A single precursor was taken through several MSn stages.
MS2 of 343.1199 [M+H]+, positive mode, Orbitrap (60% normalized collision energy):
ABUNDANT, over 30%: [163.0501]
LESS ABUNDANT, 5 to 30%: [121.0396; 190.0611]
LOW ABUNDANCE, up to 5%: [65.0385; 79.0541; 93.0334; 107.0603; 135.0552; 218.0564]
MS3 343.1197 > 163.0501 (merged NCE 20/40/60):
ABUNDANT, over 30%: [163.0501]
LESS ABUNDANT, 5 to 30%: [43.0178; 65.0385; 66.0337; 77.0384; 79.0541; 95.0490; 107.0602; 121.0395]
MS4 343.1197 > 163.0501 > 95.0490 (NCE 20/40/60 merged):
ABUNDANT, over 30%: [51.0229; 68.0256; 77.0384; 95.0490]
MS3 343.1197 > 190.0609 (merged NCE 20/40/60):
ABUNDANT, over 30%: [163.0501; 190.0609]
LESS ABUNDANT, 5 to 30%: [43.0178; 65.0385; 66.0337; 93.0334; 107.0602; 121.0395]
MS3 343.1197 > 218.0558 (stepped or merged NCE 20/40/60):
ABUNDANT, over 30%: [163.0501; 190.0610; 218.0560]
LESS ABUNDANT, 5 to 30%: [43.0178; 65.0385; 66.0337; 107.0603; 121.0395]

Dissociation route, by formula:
C17H16FN4O3+ -(C8H8FNO)-> C9H8N3O2+
C17H16FN4O3+ -(C7H8FN)-> C10H8N3O3+
{"formula": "C17H15FN4O3", "name": "N-(2-FLUORO-5-METHYLPHENYL)-2-[5-(5-METHYL-1,3,4-OXADIAZOL-2-YL)-2-OXO-1,2-DIHYDROPYRIDIN-1-YL]ACETAMIDE", "smiles": "Cc1ccc(F)c(NC(=O)Cn2cc(-c3nnc(C)o3)ccc2=O)c1"}
